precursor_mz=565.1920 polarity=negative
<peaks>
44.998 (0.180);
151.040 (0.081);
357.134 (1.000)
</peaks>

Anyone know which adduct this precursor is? [M+HCOO]-
Best-fit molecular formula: C26H32O11
Major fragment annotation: 357.134 C20H21O6-, 151.040 C8H7O3-, 44.998 CHO2-
If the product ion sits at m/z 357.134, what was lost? C7H12O7
Assigned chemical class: Lignans, neolignans and related compounds > Lignan glycosides
Molecular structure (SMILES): COc1cc(C2OCC3C(c4ccc(OC5OC(CO)C(O)C(O)C5O)c(OC)c4)OCC23)ccc1O
Common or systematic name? Epipinoresinol-4'-O-|A-D-glucoside
Which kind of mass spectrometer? Orbitrap ID-X
Which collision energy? NCE 30
